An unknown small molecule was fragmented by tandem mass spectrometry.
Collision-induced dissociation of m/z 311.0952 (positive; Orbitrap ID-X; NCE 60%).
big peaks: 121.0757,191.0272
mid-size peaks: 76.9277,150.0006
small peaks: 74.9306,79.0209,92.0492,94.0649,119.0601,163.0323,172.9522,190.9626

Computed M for [M+H]+: 311.0952 - 1.0073 = 310.0879
31 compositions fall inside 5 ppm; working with C16H14N4OS (-2.9 ppm; RDBE 12).
Main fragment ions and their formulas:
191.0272 C9H7N2OS+, loss of C7H8N2
163.0323 C8H7N2S+, loss of C8H8N2O
121.0757 C7H9N2+, loss of C9H6N2OS
Annotation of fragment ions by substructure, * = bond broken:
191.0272 *C(=O)Nc1ccc2sc(C)nc2c1
163.0323 *Nc1ccc2sc(C)nc2c1
121.0757 *c1cc2c(nn1)CCC2
Result: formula C16H14N4OS, SMILES n1nc2c(cc1C(=O)Nc1ccc3sc(C)nc3c1)CCC2
